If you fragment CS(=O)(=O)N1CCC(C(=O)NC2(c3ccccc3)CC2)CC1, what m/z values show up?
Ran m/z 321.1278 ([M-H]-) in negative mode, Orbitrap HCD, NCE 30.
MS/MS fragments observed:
> 93.997 [100.0] "CH4NO2S-"
> 243.150 [20.0] "C15H19N2O-"
> 321.128 [14.3] "C16H21N2O3S-"
> 78.986 [13.0] "CH3O2S-"
> 225.140 [5.4] "C15H17N2-"
> 196.113 [3.3] "C14H14N-"
> 162.059 [2.7] "C6H12NO2S-"
> 158.061 [2.2] "C10H8NO-"
